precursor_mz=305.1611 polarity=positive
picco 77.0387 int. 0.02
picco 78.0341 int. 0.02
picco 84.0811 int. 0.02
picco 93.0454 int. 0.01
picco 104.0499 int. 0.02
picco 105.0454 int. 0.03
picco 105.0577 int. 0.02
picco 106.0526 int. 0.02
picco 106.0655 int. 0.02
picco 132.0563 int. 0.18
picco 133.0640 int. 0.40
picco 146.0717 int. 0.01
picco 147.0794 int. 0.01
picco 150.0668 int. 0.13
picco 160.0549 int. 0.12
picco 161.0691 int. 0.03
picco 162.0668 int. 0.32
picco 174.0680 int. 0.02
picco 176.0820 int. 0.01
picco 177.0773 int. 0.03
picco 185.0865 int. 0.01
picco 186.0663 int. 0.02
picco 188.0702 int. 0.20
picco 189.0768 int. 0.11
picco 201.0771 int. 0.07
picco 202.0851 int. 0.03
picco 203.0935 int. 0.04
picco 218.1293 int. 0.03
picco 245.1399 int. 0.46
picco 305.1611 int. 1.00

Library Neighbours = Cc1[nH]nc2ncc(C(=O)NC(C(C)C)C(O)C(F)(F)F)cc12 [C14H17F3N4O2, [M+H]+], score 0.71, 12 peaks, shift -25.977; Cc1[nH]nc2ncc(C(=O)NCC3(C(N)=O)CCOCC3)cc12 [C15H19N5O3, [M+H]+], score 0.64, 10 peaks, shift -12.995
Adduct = [M+H]+
Candidate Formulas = C15H20N4O3 (+0.9 ppm), C12H24ClF3N2O (+3.0 ppm), C14H24O7 (+5.3 ppm), C13H17FN8 (-7.2 ppm), C15H20F4N2 (-8.0 ppm); 21 CHNOPSFCl formulas within 10 ppm
Formula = C15H20N4O3
Fragments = 245.1399 C13H17N4O+, 201.0771 C10H9N4O+, 189.0768 C9H9N4O+, 162.0668 C8H8N3O+, 132.0563 C7H6N3+
Groups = ester, amide, methoxy, pyridine, pyrazole
Smiles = COC(=O)C(CC(C)C)NC(=O)c1cnc2n[nH]c(C)c2c1
Name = methyl 4-methyl-2-({3-methyl-2H-pyrazolo[3,4-b]pyridin-5-yl}formamido)pentanoate
Instrument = Bruker timsTOF Pro 2
Collision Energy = 20/40/60 eV combined
Ccs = 181.9
